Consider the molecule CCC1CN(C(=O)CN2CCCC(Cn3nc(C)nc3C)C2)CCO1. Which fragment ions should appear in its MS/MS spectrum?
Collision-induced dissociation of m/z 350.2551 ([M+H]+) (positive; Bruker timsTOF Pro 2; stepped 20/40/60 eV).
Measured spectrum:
up to 5%: 82.065 [C5H8N+]	95.073 [C6H9N+]	112.113 [C7H14N+]	136.087 [C7H10N3+]	199.145 [C10H19N2O2+]
5 to 30%: 128.107 [C7H14NO+]	164.119 [C9H14N3+]	253.192 [C14H25N2O2+]
over 30%: 110.097 [C7H12N+]	207.161 [C11H19N4+]	350.256 [C18H32N5O2+]
CCS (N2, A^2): 188.6
